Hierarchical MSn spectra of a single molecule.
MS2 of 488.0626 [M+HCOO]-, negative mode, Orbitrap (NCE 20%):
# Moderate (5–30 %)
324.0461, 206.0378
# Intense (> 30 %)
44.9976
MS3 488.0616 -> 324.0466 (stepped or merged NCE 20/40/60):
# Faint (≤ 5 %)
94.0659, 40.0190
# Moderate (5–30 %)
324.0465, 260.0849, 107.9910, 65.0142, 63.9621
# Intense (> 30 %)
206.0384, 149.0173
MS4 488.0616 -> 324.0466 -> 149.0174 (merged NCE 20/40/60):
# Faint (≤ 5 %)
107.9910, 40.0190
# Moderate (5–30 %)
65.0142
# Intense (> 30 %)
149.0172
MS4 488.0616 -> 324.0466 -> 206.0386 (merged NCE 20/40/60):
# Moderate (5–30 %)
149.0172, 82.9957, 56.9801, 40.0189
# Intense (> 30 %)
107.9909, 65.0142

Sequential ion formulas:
C18H22N3O7S3- -(C5H8O4S)-> C13H14N3O3S2- -(C6H9NO3S)-> C7H5N2S-
C18H22N3O7S3- -(C5H8O4S)-> C13H14N3O3S2- -(C4H6O2S)-> C9H8N3OS-
formula: C17H21N3O5S3
class: Carboxylic acids and derivatives / Carboxylic acid derivatives
smiles: N(C)(C(=O)c1cc(-c2cccs2)n(C2CCS(=O)(=O)C2)n1)C1CCS(=O)(=O)C1
